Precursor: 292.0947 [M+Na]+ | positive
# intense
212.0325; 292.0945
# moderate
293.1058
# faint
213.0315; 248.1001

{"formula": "C16H15NO3", "fragments": "212.0325 C10H7NNaO3+", "rdbe": "10", "smiles": "O=C(OC1(C2CC2)CC1)c1coc(-c2ccccc2)n1", "instrument": "Bruker timsTOF Pro 2", "collision_energy": "20 eV", "ccs": "177.3"}
